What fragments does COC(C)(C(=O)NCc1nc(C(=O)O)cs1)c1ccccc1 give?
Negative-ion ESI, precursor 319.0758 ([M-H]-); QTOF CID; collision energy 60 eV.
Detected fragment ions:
**> 30 %** 70.984,111.002 [C4H3N2S-],202.036
**5–30 %** 68.016,71.995,97.993,112.010 [C4H4N2S-],117.044,130.067 [C9H8N-],147.029,170.059,173.029
